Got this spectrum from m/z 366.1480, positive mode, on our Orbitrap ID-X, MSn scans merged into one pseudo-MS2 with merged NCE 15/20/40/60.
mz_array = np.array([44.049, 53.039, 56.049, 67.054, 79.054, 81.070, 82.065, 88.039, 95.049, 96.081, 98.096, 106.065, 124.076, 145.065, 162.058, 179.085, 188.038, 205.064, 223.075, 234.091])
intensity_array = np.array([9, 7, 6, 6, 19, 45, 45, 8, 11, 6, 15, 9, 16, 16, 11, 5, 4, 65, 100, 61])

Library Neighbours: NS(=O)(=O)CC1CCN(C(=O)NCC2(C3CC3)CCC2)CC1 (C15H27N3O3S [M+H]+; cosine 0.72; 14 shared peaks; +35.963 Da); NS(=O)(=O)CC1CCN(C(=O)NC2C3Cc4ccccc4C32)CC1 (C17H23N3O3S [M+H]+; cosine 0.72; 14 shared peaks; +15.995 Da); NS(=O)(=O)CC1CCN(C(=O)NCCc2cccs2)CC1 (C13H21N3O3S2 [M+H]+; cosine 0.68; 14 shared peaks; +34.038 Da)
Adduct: [M+H]+
Formula: C17H23N3O4S
Smiles: O=C(NCc1c(C)oc2ccccc12)N1CCC(CS(N)(=O)=O)CC1
